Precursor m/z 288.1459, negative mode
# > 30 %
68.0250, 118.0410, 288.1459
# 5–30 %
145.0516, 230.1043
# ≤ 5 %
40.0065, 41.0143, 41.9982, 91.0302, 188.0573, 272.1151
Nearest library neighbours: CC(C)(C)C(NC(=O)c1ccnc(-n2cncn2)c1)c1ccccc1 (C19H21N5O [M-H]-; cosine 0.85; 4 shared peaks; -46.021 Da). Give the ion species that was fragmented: [M-H]-. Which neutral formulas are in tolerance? C11H23ClF3N3 (-0.3 ppm), C9H20ClN9 (+0.5 ppm), C9H19F4N5O (+2.1 ppm), C13H23NO6 (+2.2 ppm), C14H19N5O2 (-2.4 ppm); 6 CHNOPSFCl formulas within 5 ppm. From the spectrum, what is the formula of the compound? C14H19N5O2. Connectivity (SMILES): n1(-c2ccc(C(=O)NC(C)(C)C(C)(C)O)cn2)cncn1. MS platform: Orbitrap ID-X, MSn scans merged into one pseudo-MS2. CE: merged NCE 20/30/40/60.
